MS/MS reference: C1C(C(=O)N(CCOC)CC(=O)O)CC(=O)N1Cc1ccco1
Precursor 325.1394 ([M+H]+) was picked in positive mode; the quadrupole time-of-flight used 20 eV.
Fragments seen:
High (over 30%): 81.0340; 228.0875; 257.1140. Mid (5 to 30%): 134.0821; 229.1192. Low (up to 5%): 88.0761; 216.0873; 225.0874; 325.1405.
